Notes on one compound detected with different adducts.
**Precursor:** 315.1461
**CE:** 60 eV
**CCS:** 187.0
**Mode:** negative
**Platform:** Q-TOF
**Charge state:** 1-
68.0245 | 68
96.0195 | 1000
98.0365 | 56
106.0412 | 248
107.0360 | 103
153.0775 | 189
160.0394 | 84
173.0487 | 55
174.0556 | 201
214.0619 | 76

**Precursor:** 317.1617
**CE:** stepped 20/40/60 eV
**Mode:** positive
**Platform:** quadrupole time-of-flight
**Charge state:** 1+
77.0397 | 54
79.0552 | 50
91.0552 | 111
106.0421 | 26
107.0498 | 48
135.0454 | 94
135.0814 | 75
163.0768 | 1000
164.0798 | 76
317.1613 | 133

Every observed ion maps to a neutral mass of 316.1534 from 315.1461 as [M-H]-, 316.1544 from 317.1617 as [M+H]+.
Which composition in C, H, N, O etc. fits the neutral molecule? C16H20N4O3. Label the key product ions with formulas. from the [M+H]+ precursor, 163.0768 C10H11O2+, 135.0814 C9H11O+, 135.0454 C8H7O2+, 91.0552 C7H7+, 77.0397 C6H5+. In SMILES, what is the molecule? CCOc1cc(C(=O)NC2CCOC2c2ncn[nH]2)ccc1C.
